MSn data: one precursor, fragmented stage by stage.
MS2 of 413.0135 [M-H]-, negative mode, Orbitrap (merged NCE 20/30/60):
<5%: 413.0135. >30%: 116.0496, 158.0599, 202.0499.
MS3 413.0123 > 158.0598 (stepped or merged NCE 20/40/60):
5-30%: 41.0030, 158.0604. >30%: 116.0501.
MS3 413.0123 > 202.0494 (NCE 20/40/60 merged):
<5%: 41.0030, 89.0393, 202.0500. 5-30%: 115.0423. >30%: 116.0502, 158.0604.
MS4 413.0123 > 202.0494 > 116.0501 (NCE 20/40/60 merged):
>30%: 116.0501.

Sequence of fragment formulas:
C19H14BrN2O4- -(C8H6BrNO)-> C11H8NO3- -(C3H2O3)-> C8H6N-
{"formula": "C19H15BrN2O4", "smiles": "CC(=O)c1cc(C(=O)OCC(=O)Nc2cccc(Br)c2)c2ccccn12"}
